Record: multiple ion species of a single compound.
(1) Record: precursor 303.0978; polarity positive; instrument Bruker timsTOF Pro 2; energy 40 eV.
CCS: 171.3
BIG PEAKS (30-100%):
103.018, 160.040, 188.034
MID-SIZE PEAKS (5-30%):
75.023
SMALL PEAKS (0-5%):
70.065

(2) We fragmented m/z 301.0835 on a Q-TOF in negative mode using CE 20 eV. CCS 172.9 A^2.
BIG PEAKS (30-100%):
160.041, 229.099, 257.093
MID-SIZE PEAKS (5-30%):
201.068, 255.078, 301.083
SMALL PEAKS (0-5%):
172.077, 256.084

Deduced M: 302.0905 from 303.0978 as [M+H]+, 302.0908 from 301.0835 as [M-H]-.
Which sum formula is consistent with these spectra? C15H14N2O5
Q: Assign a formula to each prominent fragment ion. from the [M+H]+ precursor, 188.034 C10H6NO3+; 160.040 C9H6NO2+; 103.018 C7H3O+; 75.023 C6H3+; 70.065 C4H8N+
Name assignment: (2S)-1-(2-methyl-1,3-dioxo-2,3-dihydro-1H-isoindole-5-carbonyl)pyrrolidine-2-carboxylic acid
Connectivity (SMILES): CN1C(=O)c2ccc(C(=O)N3CCCC3C(=O)O)cc2C1=O
